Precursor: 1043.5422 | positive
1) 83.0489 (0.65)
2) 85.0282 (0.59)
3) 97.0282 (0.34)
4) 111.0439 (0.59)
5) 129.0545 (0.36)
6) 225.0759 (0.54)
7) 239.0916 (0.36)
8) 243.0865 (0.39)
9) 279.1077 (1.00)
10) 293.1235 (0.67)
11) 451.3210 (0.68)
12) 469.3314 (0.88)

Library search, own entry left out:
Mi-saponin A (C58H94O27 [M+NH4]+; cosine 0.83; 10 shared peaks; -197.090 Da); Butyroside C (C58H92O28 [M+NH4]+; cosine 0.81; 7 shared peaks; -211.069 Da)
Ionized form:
[M+H-H2O]+
Neutral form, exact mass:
1060.5454
What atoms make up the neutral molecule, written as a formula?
C52H84O22
Annotate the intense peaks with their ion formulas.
469.3314 C30H45O4+; 451.3210 C30H43O3+; 293.1235 C12H21O8+; 279.1077 C11H19O8+; 83.0489 C5H7O+
Which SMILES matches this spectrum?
CC1OC(OC2C(O)COC(OC3C(C)OC(OC4C(OC(=O)C56CCC(C)(C)CC5C5=CCC7C8(C)CC(O)C(O)C(C)(CO)C8C(O)CC7(C)C5(C)CC6)OCC(O)C4O)C(O)C3O)C2O)C(O)C(O)C1O
MS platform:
Orbitrap ID-X, MSn scans merged into one pseudo-MS2
Collision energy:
NCE 15/20/40/60 merged
